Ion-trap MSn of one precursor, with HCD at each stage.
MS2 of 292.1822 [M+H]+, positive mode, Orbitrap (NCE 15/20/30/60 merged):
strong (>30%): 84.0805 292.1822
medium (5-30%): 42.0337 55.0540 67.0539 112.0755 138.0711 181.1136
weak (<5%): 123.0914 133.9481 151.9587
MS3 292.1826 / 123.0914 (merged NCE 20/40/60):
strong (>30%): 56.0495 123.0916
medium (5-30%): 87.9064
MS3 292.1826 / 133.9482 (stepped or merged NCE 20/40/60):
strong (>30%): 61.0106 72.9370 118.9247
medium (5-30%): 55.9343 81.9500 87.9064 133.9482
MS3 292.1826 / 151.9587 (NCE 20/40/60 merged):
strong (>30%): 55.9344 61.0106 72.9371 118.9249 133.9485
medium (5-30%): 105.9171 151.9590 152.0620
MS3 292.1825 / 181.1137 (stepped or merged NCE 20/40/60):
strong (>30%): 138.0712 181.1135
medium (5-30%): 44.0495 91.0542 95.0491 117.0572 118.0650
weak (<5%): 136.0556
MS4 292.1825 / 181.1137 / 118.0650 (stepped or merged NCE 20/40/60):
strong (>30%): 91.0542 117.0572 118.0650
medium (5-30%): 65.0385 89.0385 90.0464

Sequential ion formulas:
C16H23FN3O+, minus C9H12FNO gives C7H11N2+
C16H23FN3O+, minus C6H9NO gives C10H14FN2+, minus C2H6FN gives C8H8N+
{"formula": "C16H22FN3O", "smiles": "CC1(C(=O)N2CCN(c3ccccc3F)CC2)CCNC1"}
